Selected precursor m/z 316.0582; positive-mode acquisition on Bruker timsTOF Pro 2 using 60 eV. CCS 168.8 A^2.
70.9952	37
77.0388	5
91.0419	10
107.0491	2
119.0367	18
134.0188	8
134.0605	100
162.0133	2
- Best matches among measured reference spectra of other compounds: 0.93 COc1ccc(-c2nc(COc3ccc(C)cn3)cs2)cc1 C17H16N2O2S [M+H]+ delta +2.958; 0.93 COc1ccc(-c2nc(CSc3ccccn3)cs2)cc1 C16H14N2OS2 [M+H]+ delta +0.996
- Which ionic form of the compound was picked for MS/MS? [M+H]+
- Candidate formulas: C9H11Cl2N9 (-1.7 ppm), C15H13N3OS2 (+2.9 ppm), C14H9N3O6 (+5.7 ppm), C8H14FN3O7S (-8.7 ppm); 73 CHNOPSFCl formulas within 10 ppm
- Which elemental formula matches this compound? C15H13N3OS2
- Which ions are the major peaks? 77.0388 C6H5+
- Which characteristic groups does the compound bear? methoxy; thioether; benzene ring; thiazole
- Name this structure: 2-({[2-(4-methoxyphenyl)-1,3-thiazol-4-yl]methyl}sulfanyl)pyrazine
- Candidate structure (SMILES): COc1ccc(-c2nc(CSc3cnccn3)cs2)cc1
